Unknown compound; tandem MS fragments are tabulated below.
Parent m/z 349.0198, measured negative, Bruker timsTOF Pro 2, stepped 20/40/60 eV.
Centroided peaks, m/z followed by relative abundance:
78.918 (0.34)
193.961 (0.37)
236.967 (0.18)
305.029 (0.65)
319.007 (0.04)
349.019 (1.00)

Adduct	[M-H]-
Neutral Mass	350.0266
Precursor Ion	C15H14BrN2O3-
Fragments	319.007 C14H12BrN2O2-, 305.029 C14H14BrN2O-, 236.967 C9H6BrN2O-, 193.961 C8H5BrN-, 78.918 Br-
Neutral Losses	CH2O (formaldehyde) to 319.007, CO2 (carbon dioxide) to 305.029
Diagnostic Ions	78.918 = bromide
Formula	C15H15BrN2O3
Rdbe	9
Groups	carboxylic acid, amide, benzene ring, indole, pyrrolidine, aryl bromide
Smiles	CC1(C(=O)O)CCN(C(=O)c2cc3cc(Br)ccc3[nH]2)C1
